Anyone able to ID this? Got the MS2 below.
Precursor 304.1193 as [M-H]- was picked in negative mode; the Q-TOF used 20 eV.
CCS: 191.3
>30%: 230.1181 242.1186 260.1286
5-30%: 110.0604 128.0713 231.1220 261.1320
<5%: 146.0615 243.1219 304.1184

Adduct [M-H]- -> M = 304.1193 + 1.0073 = 305.1266 Da
Got 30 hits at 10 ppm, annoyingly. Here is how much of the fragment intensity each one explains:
C8H21ClFN5O4 -0.1 ppm, 82%
C16H19NO5 +0.8 ppm, 84%
C9H19N7O3S -1.4 ppm, 84%
C11H20ClN5O3 +3.6 ppm, 71%
Equal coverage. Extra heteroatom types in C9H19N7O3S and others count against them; C16H19NO5 stands (+0.8 ppm, RDBE 8).
Interpreting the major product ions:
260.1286 C15H18NO3-, loss of carbon dioxide (CO2)
242.1186 C15H16NO2-, loss of CH2O3
230.1181 C14H16NO2-, loss of C2H2O3
146.0615 C9H8NO-, loss of C7H10O4
128.0713 C6H10NO2-, loss of C10H8O3
110.0604 C6H8NO-, loss of C10H10O4
These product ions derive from O=C(CC1CCCO1)NC(C(=O)O)c1ccc2c(c1)CCO2, molecular formula C16H19NO5.
